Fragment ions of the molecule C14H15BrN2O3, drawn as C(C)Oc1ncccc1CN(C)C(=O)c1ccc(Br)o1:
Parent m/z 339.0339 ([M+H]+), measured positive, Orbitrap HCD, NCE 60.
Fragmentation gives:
strong (>30%): 108.0440 [C6H6NO+] 80.0491 [C5H6N+]
medium (5-30%): 172.9233 [C5H2BrO2+]
weak (<5%): 203.9656 [C6H7BrNO2+] 136.0754 [C8H10NO+] 110.0597 [C6H8NO+] 96.0440 [C5H6NO+] 53.0383 [C4H5+]
